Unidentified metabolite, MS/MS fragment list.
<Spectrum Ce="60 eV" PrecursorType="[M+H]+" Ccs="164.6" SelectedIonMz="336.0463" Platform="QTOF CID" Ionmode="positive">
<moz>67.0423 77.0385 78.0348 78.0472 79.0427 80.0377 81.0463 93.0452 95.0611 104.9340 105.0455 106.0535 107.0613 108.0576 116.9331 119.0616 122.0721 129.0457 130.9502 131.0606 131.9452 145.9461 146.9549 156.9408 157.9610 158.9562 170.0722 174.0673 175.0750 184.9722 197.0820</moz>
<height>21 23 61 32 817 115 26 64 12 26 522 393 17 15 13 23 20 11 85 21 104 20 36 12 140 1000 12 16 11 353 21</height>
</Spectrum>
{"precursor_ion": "C13H15BrN5O+", "fragments": "184.9722 C6H6BrN2+; 158.9562 C4H4BrN2+; 106.0535 C6H6N2+; 105.0455 C6H5N2+; 79.0427 C5H5N+", "formula": "C13H14BrN5O", "smiles": "CN(Cc1cnccn1)C(=O)C1(n2cc(Br)cn2)CC1"}
